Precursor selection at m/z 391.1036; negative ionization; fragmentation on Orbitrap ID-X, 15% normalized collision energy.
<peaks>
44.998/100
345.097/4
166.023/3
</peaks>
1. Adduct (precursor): [M+HCOO]-
2. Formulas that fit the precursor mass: C14H14F4N4O2 (+0.3 ppm), C19H22O2S2 (-2.1 ppm), C12H19FN6OS2 (+2.4 ppm), C16H24Cl2N2S (+4.8 ppm), C13H28Cl2N2S2 (-4.9 ppm); 49 CHNOPSFCl formulas within 5 ppm
3. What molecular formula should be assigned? C14H14F4N4O2
4. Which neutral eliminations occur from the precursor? CH2O2 (formic acid from the adduct) to 345.097
5. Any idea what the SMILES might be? Cn1c(C(F)(F)F)nn(CCNC(=O)Cc2ccc(F)cc2)c1=O
